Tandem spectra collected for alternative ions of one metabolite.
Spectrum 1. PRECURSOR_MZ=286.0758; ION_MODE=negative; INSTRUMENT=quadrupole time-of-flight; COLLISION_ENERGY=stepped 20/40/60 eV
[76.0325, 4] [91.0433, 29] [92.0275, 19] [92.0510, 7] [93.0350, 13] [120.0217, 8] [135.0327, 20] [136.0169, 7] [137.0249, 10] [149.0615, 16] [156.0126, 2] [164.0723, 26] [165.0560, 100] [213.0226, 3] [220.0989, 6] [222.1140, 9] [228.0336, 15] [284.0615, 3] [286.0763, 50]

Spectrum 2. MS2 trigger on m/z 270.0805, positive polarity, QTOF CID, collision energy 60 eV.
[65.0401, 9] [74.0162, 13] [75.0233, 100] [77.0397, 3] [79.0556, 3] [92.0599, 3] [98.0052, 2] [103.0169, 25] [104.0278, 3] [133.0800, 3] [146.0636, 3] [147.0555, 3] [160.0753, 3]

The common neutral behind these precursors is 287.0831 from 286.0758 as [M-H]-, 287.0838 from 270.0805 as [M+H-H2O]+.
MolecularFormula: C12H17NO5S. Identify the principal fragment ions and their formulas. from the [M-H]- precursor, 228.0336 C9H10NO4S-, 149.0615 C9H9O2-, 120.0217 C7H4O2-, 93.0350 C6H5O-, 92.0275 C6H4O-. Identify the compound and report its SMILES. O=S(=O)(NC(C)CO)c1ccc(C(=O)OCC)cc1.
